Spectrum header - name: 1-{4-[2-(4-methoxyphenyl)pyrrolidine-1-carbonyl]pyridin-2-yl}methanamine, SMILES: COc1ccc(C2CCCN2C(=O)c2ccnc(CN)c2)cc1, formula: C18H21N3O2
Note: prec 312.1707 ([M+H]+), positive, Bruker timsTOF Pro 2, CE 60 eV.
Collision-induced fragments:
  128.0623 / 100
  154.0656 / 46
  183.0681 / 38
  171.0809 / 36
  155.0730 / 34
  167.0731 / 34
  115.0543 / 31
  91.0545 / 25
  144.0575 / 24
  121.0652 / 23
  92.0497 / 23
  156.0573 / 22
  145.0648 / 20
  117.0701 / 17
  127.0542 / 17
  141.0699 / 15
  65.0389 / 15
  108.0680 / 15
  131.0496 / 14
  159.0804 / 13
CCS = 171.8
